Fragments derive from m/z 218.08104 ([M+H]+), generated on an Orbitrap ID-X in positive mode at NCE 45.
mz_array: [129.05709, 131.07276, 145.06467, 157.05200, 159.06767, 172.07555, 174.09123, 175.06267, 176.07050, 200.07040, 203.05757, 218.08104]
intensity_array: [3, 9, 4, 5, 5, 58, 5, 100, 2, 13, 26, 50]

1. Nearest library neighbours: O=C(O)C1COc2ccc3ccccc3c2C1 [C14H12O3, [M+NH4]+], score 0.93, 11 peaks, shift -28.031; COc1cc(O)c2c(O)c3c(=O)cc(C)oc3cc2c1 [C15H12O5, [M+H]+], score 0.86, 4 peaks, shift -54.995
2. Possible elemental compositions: C10H13F2NS (+0.4 ppm), C12H11NO3 (-0.6 ppm), C6H12N5O2P (+4.2 ppm), C7H14F3NOS (-4.9 ppm); 5 CHNOPSFCl formulas within 5 ppm
3. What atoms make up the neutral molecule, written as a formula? C12H11NO3
4. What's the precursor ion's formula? C12H12NO3+
5. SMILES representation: COc1ccc2cc(C(=O)O)c(C)nc2c1
